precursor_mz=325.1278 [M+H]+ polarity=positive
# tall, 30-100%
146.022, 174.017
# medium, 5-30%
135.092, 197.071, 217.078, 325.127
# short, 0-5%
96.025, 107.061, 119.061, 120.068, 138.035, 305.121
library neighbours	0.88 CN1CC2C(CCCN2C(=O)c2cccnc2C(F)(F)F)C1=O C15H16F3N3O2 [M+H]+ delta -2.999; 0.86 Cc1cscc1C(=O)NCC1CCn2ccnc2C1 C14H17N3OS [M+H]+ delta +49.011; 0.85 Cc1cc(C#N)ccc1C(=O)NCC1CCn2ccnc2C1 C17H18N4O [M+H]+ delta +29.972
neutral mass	324.1198
formula	C15H15F3N4O
precursor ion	C15H16F3N4O+
smiles	O=C(c1cccnc1C(F)(F)F)N1CCC(c2ncc[nH]2)CC1
instrument	Bruker timsTOF Pro 2
collision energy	40 eV
ccs	166.1
